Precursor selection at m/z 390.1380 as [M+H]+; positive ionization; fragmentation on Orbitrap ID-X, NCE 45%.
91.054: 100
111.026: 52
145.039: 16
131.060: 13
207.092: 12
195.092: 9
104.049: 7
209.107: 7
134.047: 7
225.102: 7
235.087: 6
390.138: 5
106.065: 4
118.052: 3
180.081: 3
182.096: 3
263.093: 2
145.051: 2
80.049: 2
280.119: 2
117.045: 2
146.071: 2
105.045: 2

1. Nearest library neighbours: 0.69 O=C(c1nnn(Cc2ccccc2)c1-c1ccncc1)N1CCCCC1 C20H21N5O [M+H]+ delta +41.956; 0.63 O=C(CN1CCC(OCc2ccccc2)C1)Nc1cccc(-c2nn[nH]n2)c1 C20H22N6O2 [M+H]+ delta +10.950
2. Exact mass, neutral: 389.1310
3. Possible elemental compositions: C13H20F5N5OS (-0.4 ppm), C21H19N5OS (-0.8 ppm), C16H19F4N5S (+2.6 ppm); 57 CHNOPSFCl formulas within 5 ppm
4. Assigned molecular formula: C21H19N5OS
5. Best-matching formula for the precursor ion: C21H20N5OS+
6. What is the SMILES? O=C(NCCc1cccs1)c1nnn(Cc2ccccc2)c1-c1ccncc1
